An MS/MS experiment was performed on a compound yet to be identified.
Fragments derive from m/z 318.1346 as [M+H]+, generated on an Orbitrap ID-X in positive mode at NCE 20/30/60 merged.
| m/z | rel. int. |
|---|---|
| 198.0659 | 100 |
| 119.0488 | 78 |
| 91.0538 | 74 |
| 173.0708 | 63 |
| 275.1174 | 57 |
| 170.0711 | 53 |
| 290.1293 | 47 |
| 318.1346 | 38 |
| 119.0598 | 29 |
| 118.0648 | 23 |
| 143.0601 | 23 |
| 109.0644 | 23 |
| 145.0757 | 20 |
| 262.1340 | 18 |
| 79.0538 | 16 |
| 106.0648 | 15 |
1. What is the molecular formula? C18H15N5O
2. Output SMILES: Cc1ccc(-c2oncc2-c2nnnn2-c2ccc(C)cc2)cc1
3. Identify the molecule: 1-(4-methylphenyl)-5-[5-(4-methylphenyl)-4-isoxazolyl]-1H-tetraazole
